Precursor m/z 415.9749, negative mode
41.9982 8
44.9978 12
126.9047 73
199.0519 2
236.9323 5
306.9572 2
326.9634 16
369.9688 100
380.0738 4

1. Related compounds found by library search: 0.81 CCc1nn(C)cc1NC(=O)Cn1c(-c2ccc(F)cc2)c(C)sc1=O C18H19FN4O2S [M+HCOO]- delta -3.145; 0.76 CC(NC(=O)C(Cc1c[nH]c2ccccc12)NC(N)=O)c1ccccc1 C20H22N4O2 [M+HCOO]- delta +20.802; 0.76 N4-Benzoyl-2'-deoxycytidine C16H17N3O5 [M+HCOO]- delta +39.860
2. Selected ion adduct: [M+HCOO]-
3. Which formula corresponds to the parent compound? C9H11FIN3O4
4. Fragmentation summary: 369.9688 C9H10FIN3O4-, 326.9634 C8H9FIN2O3-, 236.9323 C5H3FIN2-, 126.9047 I-, 41.9982 CNO-
5. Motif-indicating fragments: 126.9047 = iodide, 41.9982 = cyanate
6. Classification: Nucleosides, nucleotides, and analogues > Pyrimidine nucleosides > Pyrimidine 2-deoxyribonucleosides
7. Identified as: Fiacitabine
8. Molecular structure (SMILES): Nc1nc(=O)n(C2OC(CO)C(O)C2F)cc1I
9. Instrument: Orbitrap ID-X, MSn scans merged into one pseudo-MS2
10. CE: stepped or merged NCE 15/20/40/60
